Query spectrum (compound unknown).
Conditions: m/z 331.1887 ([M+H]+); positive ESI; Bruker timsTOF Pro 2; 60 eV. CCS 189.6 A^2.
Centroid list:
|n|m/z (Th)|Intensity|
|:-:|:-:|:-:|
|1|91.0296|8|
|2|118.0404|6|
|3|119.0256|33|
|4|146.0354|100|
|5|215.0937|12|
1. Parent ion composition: C16H23N6O2+
2. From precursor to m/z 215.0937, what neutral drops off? C5H12N2O
3. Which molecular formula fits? C16H22N6O2
4. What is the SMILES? CN(C)C(=O)CN1CCC(NC(=O)c2ccc3nncn3c2)CC1
